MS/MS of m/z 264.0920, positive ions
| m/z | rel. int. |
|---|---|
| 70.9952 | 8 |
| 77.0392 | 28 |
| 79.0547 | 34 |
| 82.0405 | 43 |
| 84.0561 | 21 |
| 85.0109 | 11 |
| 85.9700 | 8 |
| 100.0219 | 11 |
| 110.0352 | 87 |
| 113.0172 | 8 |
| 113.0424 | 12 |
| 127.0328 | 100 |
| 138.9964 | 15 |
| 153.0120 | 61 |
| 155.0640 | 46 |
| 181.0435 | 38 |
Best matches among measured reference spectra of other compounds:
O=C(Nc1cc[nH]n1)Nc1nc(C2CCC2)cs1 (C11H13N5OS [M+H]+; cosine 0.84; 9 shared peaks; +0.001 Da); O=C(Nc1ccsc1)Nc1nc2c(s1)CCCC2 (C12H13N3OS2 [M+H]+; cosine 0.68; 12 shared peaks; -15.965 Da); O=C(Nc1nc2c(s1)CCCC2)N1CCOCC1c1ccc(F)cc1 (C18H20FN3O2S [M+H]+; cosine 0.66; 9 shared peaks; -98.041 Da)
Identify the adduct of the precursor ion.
[M+H]+
So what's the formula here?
C11H13N5OS
Key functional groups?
urea; pyrazole; thiazole
Structure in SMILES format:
O=C(Nc1ccn[nH]1)Nc1nc2c(s1)CCCC2
Instrument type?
Bruker timsTOF Pro 2
CE:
60 eV
Collision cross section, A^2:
158.2
